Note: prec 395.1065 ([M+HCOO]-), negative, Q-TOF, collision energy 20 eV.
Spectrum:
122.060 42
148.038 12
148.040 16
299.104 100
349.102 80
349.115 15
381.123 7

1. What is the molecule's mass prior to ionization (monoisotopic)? 350.1078
2. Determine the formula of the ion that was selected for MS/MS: C18H17F2N2O6-
3. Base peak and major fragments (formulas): 349.102 C17H15F2N2O4-, 299.104 C16H15N2O4-, 148.040 C8H6NO2-, 122.060 C7H8NO-
4. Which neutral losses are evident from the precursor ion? CH2O2 (formic acid from the adduct) to 349.102
5. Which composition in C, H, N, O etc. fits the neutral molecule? C17H16F2N2O4
6. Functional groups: urea, benzene ring
7. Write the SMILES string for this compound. O=C(NCc1ccc2c(c1)OCO2)NCc1ccccc1OC(F)F
